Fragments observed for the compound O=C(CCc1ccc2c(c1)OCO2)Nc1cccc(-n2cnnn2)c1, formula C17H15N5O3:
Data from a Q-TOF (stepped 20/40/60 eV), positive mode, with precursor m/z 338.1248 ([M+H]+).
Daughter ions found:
Peak: 77.039 / 0.14 [C6H5+]
Peak: 79.054 / 0.05 [C6H7+]
Peak: 80.050 / 0.03
Peak: 91.055 / 0.02 [C7H7+]
Peak: 105.034 / 0.06 [C7H5O+]
Peak: 107.061 / 0.06
Peak: 117.045 / 0.06
Peak: 133.064 / 0.03 [C9H9O+]
Peak: 134.072 / 0.63
Peak: 135.045 / 1.00 [C8H7O2+]
Peak: 149.060 / 0.02 [C9H9O2+]
Peak: 177.055 / 0.03 [C10H9O3+]
Peak: 338.125 / 0.03 [C17H16N5O3+]
